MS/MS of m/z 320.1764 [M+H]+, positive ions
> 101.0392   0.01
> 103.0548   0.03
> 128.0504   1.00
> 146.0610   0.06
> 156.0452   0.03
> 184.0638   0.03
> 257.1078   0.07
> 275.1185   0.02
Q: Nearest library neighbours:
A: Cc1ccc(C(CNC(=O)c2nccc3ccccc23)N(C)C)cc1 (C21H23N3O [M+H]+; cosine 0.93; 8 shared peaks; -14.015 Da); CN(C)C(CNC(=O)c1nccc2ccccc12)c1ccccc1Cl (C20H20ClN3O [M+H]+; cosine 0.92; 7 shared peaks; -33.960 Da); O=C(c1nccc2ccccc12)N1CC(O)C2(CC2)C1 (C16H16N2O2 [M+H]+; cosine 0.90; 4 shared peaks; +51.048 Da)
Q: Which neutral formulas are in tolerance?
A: C8H24F2N7O2P (-1.9 ppm), C20H21N3O (+2.1 ppm), C15H27FNO3P (-6.7 ppm); 23 CHNOPSFCl formulas within 10 ppm
Q: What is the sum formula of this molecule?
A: C20H21N3O
Q: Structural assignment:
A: CN(C)C(CNC(=O)c1nccc2ccccc12)c1ccccc1
Q: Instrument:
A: Bruker timsTOF Pro 2
Q: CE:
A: 40 eV
Q: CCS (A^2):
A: 179.3
